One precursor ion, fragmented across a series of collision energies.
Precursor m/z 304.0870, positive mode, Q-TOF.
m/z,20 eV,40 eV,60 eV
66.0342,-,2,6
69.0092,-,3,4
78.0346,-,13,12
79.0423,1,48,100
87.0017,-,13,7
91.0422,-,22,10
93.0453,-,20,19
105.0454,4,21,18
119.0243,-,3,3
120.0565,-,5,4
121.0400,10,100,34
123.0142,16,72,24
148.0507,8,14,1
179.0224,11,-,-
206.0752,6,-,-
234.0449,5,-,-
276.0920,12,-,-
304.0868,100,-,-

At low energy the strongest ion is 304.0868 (C13H14N5O2S+), but at high energy 79.0423 (C5H5N+) outgrows it.
The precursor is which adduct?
[M+H]+
Major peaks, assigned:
276.0920 C12H14N5OS+; 148.0507 C7H6N3O+; 105.0454 C6H5N2+; 93.0453 C5H5N2+; 87.0017 C2H3N2S+; 79.0423 C5H5N+; 78.0346 C5H4N+
Q: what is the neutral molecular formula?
C13H13N5O2S
Structural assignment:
CCCc1noc(CSc2nnc(-c3ccncc3)o2)n1
